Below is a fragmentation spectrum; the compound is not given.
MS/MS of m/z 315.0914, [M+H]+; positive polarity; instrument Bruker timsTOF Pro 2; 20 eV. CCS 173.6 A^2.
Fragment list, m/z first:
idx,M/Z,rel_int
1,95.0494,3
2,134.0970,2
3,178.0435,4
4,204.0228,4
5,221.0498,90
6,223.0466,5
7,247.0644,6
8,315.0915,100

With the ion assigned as [M+H]+, the free molecule has mass 315.0914 - 1.0073 = 314.0841.
formula_candidates=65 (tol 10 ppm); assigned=C15H14N4O2S; error=+1.2 ppm; rdbe=11
Going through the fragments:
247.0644 C11H11N4OS+, loss of C4H4O
221.0498 C9H9N4OS+, loss of C6H6O
204.0228 C9H6N3OS+, loss of C6H9NO
178.0435 C8H8N3S+, loss of C7H7NO2
For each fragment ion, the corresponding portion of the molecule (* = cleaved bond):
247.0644 *C(C)NC(=O)c1sc(-c2ncccn2)nc1C
221.0498 *NC(=O)c1sc(-c2ncccn2)nc1C
204.0228 *C(=O)c1sc(-c2ncccn2)nc1C
178.0435 *c1sc(-c2ncccn2)nc1C
In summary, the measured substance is Cc1nc(-c2ncccn2)sc1C(=O)NC(C)c1ccco1, of composition C15H14N4O2S.
